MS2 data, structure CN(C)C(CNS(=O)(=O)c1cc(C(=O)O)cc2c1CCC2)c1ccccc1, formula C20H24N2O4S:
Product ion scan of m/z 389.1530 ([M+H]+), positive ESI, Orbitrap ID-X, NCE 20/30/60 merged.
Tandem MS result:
46.0651  35 C2H8N+
115.0543  100 C9H7+
117.0699  70 C9H9+
119.0729  44 C8H9N+
179.0705  82
225.0221  28 C10H9O4S+
344.0951  71 C18H18NO4S+
389.1525  52 C20H25N2O4S+
